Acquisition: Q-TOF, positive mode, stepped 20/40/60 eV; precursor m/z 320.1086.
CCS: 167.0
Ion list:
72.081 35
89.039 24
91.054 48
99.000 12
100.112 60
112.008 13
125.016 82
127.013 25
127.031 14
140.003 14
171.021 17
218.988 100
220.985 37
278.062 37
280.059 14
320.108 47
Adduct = [M+H]+
Candidate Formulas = C11H17N3O8 (-0.8 ppm), C14H22ClNO3S (+1.4 ppm), C15H14F5NO (+5.5 ppm); 60 CHNOPSFCl formulas within 10 ppm
Formula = C14H22ClNO3S
Neutral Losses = C3H6 (propene) to 278.062
Diagnostic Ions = 125.016 = chlorobenzyl
Smiles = CCCN(CCC)S(=O)(=O)c1cc(Cl)c(C)cc1OC
